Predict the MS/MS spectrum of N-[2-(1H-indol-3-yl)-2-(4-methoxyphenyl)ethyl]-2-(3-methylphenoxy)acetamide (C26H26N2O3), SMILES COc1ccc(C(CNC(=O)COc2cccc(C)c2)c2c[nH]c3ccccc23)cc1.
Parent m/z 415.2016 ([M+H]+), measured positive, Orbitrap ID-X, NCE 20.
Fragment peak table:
mz,intensity
298.1436,100
162.0912,38
150.0913,12
121.0648,7
307.1443,5
250.1222,4
241.1221,3
270.1490,2
